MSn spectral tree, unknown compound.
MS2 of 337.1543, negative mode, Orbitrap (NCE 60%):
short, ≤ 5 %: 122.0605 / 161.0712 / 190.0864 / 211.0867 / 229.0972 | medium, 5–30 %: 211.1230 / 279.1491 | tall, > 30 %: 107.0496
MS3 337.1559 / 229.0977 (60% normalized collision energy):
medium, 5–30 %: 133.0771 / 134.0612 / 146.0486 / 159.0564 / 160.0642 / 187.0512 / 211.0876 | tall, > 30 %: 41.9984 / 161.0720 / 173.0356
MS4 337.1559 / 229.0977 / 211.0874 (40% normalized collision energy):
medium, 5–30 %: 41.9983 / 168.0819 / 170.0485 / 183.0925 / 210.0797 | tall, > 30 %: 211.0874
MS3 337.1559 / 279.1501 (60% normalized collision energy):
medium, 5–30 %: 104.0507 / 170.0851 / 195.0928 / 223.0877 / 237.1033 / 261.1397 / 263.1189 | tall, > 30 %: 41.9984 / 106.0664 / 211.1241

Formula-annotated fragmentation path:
C20H21N2O3-, minus C7H8O gives C13H13N2O2-, minus H2O gives C13H11N2O-
C20H21N2O3-, minus C2H2O2 gives C18H19N2O-
Adduct:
[M-H]-
Composition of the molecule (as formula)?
C20H22N2O3
Give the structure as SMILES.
Cc1ccc(NC(=O)COc2ccccc2C)cc1NC(=O)C1CC1
